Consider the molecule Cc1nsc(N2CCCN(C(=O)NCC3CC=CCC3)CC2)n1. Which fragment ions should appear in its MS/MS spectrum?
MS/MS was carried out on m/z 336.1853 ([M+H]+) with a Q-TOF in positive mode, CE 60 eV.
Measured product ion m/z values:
- big peaks, >30%: 87.001 [C2H3N2S+]; 88.022; 101.018 [C3H5N2S+]; 113.017 [C4H5N2S+]; 115.033; 128.029 [C4H6N3S+]; 142.044 [C5H8N3S+]; 156.060 [C6H10N3S+]
Collision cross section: 172.9
